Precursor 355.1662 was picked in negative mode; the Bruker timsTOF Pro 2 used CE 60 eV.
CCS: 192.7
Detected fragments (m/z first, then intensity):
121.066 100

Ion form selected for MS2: [M+CH3COO]-
Formulas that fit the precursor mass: C18H20N2O2 (-0.4 ppm), C13H21ClN6 (+2.4 ppm), C17H25ClO2 (-6.6 ppm), C10H25ClN6S (-8.9 ppm); 25 CHNOPSFCl formulas within 10 ppm
What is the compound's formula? C18H20N2O2
Notes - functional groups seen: amide, methoxy, primary amine, benzene ring
Tentative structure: COc1ccc(CC(=O)NC2Cc3ccccc3C2N)cc1
